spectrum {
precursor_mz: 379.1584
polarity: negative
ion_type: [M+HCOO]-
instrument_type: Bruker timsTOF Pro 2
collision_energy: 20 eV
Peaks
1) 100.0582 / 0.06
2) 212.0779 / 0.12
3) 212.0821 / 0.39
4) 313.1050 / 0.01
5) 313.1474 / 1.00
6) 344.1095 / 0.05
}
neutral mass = 334.1605
candidate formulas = C17H20F2N4O (-1.0 ppm), C14H26F4O2S (+3.7 ppm), C10H25F2N4O4P (+6.1 ppm), C10H23N8O3P (-8.6 ppm), C11H23ClN8O2 (-9.1 ppm); 41 CHNOPSFCl formulas within 10 ppm
formula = C17H20F2N4O
precursor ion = C18H21F2N4O3-
rdbe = 9
groups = urea, benzene ring, pyrrolidine, pyrazole
smiles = CC(NC(=O)N1CCCC1C(F)F)c1cccc(-n2cccn2)c1
